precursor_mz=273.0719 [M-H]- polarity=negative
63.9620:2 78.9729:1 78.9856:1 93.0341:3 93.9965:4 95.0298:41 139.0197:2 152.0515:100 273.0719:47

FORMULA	C11H15FN2O3S
FRAGMENTS	152.0515 C8H7FNO-, 95.0298 C6H4F-, 93.9965 CH4NO2S-
SMILES	CN(CCNS(C)(=O)=O)C(=O)c1ccc(F)cc1
INSTRUMENT	Orbitrap ID-X
COLLISION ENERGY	merged NCE 20/30/60
